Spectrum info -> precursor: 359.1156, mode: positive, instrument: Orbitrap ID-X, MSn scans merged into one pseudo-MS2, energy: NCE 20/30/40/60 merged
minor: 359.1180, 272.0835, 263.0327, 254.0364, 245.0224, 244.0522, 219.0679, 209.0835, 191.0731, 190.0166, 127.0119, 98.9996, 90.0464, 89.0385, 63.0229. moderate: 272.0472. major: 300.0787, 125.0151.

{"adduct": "[M+H]+", "neutral_mass": "358.1084", "precursor_ion": "C19H20ClN2O3+", "fragments": "300.0787 C17H15ClNO2+, 272.0835 C16H15ClNO+, 272.0472 C15H11ClNO2+, 244.0522 C14H11ClNO+, 125.0151 C7H6Cl+, 89.0385 C7H5+", "diagnostic_ions": "125.0151 = chlorobenzyl", "formula": "C19H19ClN2O3", "rdbe": "11", "groups": "amide; lactam; benzene ring; aryl chloride", "smiles": "CCOc1ccc2c(c1)C(NC(C)=O)C(=O)N2Cc1cccc(Cl)c1"}
